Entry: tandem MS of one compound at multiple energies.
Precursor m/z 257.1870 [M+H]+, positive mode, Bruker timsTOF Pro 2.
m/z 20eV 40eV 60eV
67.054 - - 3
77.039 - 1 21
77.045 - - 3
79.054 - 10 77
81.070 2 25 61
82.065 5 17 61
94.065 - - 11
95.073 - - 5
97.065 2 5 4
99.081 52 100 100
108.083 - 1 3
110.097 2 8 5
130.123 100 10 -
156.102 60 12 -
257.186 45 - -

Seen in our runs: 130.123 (C7H16NO+) tops the low-energy scan, 99.081 (C6H11O+) tops the high-energy scan.
1. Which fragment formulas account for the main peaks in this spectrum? 156.102 C8H14NO2+; 130.123 C7H16NO+; 99.081 C6H11O+; 94.065 C6H8N+; 82.065 C5H8N+; 81.070 C6H9+; 79.054 C6H7+
2. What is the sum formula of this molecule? C13H24N2O3
3. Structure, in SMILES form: CN(CC1CCOCC1)C(=O)NC1CCOCC1
